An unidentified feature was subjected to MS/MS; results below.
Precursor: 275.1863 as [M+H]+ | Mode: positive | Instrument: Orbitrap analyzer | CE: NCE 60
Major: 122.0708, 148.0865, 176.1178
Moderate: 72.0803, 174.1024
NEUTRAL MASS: 274.1794
FRAGMENTS: 176.1178 C10H14N3+; 174.1024 C10H12N3+; 148.0865 C8H10N3+; 122.0708 C6H8N3+; 72.0803 C4H10N+
FORMULA: C15H22N4O
RDBE: 7
SMILES: Cc1ccnc(N2CCC(C(=O)N3CCCC3)CC2)n1
